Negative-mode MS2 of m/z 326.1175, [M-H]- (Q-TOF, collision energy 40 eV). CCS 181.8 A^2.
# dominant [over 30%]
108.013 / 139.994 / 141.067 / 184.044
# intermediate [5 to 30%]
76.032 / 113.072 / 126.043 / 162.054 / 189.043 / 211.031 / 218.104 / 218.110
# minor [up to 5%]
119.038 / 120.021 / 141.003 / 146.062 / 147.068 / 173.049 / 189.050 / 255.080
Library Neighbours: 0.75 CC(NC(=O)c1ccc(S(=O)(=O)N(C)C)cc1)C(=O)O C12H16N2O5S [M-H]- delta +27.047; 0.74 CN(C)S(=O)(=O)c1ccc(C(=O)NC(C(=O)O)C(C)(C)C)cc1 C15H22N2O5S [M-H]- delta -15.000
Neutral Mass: 327.1253
Candidate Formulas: C14H21N3O4S (-1.5 ppm), C13H19FN5O2P (-3.9 ppm), C7H18F5N7S (-5.1 ppm), C14H21F4NOS (-9.8 ppm); 51 CHNOPSFCl formulas within 10 ppm
Formula: C14H21N3O4S
Precursor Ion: C14H20N3O4S-
Smiles: CCNC(=O)C(C)NC(=O)c1ccc(S(=O)(=O)N(C)C)cc1
